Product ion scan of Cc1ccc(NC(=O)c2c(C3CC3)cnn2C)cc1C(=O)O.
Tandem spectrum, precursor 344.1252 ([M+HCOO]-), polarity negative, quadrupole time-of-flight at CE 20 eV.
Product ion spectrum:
intense (> 30 %): 284.1040 [C15H14N3O3-] / 254.0933 [C14H12N3O2-] | moderate (5–30 %): 344.1232 / 185.0727 / 165.0664 / 210.1034 [C13H12N3-] / 240.1128 [C14H14N3O-] / 112.0394 | faint (≤ 5 %): 304.1113 / 240.0782 [C13H10N3O2-]
Ion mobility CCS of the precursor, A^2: 175.8
